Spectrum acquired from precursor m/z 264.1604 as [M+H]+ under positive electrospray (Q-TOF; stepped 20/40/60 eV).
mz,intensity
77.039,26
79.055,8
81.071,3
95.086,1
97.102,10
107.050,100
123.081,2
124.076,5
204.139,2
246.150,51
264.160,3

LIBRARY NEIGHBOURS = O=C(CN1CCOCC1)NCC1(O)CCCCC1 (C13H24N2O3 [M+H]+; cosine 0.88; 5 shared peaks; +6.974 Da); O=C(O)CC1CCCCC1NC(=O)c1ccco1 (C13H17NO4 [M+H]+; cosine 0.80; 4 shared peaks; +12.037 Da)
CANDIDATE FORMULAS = C8H21N7OS (+1.1 ppm), C15H21NO3 (+3.7 ppm), C12H25NO3S (-9.1 ppm); 9 CHNOPSFCl formulas within 10 ppm
FORMULA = C15H21NO3
PRECURSOR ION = C15H22NO3+
DIAGNOSTIC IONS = 77.039 = phenyl
RDBE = 6
GROUPS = amide; phenol; alcohol; benzene ring
SMILES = O=C(CC1CCCCC1O)NCc1cccc(O)c1
